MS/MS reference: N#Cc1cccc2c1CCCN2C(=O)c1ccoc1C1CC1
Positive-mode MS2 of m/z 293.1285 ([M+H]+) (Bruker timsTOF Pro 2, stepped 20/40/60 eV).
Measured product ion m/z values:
strong (>30%): 77.040 107.050 135.045 293.130
medium (5-30%): 79.056 137.060 157.040 157.077 185.072
weak (<5%): 109.029 142.055 143.061 237.066 237.102 265.098
